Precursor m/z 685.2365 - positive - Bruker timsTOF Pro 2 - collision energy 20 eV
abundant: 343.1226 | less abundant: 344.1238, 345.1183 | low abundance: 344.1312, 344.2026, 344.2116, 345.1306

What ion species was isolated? [2M+H]+. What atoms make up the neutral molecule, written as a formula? C17H18N4O2S. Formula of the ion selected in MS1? C34H37N8O4S2+.
